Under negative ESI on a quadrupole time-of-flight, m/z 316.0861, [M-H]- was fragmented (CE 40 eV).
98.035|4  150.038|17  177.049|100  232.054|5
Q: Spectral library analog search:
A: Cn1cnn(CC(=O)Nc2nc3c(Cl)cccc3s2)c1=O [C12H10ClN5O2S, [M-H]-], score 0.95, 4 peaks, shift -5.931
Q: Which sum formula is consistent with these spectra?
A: C14H15N5O2S
Q: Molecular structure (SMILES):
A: CCc1ccc2nc(NC(=O)Cn3ncn(C)c3=O)sc2c1
